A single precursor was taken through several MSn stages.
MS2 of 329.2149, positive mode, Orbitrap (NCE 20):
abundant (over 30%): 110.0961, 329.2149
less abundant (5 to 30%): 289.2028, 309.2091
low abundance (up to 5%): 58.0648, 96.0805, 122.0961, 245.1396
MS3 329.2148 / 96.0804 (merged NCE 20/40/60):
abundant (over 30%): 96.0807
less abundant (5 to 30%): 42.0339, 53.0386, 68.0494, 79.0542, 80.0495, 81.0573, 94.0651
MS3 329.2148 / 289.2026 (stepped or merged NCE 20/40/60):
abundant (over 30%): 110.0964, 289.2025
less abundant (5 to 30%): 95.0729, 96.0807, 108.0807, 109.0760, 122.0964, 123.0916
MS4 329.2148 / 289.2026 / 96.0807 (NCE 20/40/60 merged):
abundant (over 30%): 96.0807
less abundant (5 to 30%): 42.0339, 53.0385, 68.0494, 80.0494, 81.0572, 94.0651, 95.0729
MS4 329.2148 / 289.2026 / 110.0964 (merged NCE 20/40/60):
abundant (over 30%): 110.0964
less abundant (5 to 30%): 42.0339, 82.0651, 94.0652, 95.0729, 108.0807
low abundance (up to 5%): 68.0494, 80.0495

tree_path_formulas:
C16H27F2N4O+, minus C10H17F2N3O gives C6H10N+
C16H27F2N4O+, minus F2H2 gives C16H25N4O+, minus C10H15N3O gives C6H10N+
C16H27F2N4O+, minus F2H2 gives C16H25N4O+, minus C9H13N3O gives C7H12N+
Ion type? [M+H]+. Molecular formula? C16H26F2N4O. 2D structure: Cc1nn(C(F)F)c(C)c1CC(=O)NCCC1CCN(C)CC1.
